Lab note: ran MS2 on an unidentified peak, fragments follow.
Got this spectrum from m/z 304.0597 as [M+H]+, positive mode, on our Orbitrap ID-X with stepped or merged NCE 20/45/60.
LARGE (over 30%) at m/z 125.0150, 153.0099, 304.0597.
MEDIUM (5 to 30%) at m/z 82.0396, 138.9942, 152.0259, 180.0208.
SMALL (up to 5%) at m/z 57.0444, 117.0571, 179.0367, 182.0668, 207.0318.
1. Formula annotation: C13H10ClN5O2
2. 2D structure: c1(Cl)ccc(C(=O)Cn2cnc3c(nnn3C)c2=O)cc1
